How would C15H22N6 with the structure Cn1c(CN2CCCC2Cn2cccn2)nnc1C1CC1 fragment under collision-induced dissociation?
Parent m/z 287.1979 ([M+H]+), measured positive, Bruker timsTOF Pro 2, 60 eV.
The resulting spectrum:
69.0704 4 C5H9+
77.0388 3 C6H5+
79.0546 3 C6H7+
80.0495 4 C5H6N+
81.0575 5 C5H7N+
84.0806 2 C5H10N+
94.0657 5 C6H8N+
96.0811 100 C6H10N+
CCS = 167.6
